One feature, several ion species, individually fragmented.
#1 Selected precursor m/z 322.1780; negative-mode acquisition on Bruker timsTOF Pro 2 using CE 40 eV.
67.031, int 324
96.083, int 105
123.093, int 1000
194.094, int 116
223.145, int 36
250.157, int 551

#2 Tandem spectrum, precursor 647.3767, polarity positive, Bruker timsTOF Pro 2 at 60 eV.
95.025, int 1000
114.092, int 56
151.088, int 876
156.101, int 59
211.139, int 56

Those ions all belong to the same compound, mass 323.1853 from 322.1780 as [M-H]-; 323.1847 from 647.3767 as [2M+H]+.
Question: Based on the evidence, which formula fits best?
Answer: C16H25N3O4
Question: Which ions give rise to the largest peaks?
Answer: from the [2M+H]+ precursor, 156.101 C8H14NO2+; 151.088 C8H11N2O+; 114.092 C6H12NO+; 95.025 C4H3N2O+
Question: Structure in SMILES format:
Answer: CC(C)(C)n1cc(C(=O)N(CCC(=O)O)C2CCOCC2)cn1
Question: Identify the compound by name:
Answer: 3-[1-(1-tert-butyl-1H-pyrazol-4-yl)-N-(oxan-4-yl)formamido]propanoic acid
